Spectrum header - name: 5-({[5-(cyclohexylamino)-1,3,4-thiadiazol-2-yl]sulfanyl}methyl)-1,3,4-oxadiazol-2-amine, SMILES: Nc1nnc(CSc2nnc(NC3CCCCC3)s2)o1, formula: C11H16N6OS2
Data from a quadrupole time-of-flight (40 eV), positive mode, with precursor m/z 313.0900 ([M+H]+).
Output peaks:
+++ (30-100%): [216.063, 133.984]
++ (5-30%): [99.997, 98.035, 83.086]
+ (0-5%): [171.988, 144.977, 75.002]
